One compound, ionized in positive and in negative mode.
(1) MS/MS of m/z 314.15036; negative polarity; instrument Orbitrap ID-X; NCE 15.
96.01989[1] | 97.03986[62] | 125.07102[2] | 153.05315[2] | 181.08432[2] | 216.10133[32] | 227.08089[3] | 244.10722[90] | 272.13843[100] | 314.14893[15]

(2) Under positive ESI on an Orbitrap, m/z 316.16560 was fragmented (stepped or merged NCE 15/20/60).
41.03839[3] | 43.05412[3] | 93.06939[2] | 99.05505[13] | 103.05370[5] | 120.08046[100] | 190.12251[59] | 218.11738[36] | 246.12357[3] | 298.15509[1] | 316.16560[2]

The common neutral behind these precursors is 315.1576 from 314.15036 as [M-H]-, 315.1583 from 316.16560 as [M+H]+.
formula: C17H21N3O3
fragments: from the [M+H]+ precursor, 218.11738 C13H16NO2+; 190.12251 C12H16NO+; 120.08046 C8H10N+; 103.05370 C8H7+; 99.05505 C4H7N2O+
smiles: Cc1cc(NC(=O)C(Cc2ccccc2)NC(=O)C(C)C)no1
